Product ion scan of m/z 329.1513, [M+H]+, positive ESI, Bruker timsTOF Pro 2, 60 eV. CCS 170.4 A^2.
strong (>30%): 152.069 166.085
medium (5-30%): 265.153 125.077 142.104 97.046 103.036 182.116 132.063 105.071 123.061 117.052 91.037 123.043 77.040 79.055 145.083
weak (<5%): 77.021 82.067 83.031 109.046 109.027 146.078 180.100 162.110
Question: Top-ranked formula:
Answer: C13H23F3N2O2S
Question: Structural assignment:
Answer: C1CC(C(F)(F)F)C(C)(C)CN1C(=O)NC(C)CS(C)=O
